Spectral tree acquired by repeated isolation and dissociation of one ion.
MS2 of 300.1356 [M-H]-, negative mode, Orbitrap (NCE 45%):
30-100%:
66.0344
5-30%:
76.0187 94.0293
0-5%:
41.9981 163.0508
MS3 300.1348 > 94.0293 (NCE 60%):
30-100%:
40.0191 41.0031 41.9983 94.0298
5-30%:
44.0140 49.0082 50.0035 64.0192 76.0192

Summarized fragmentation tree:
C16H18N3O3- -(C11H14N2O2)-> C5H4NO-
1. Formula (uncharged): C16H19N3O3
2. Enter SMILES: c1ccn(CCNC(=O)c2ccc(OC3CCOC3)nc2)c1
